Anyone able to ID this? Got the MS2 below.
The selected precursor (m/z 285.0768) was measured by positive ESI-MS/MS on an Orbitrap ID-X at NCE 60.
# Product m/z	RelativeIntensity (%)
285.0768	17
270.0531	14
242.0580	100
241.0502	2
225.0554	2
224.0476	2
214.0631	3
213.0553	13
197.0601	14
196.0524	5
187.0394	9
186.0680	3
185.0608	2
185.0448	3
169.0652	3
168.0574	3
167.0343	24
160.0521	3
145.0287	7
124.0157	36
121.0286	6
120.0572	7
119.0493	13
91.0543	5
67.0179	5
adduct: [M+H]+
formula: C16H12O5
smiles: COc1cc(O)c2c(=O)cc(-c3ccc(O)cc3)oc2c1
name: Genkwanin
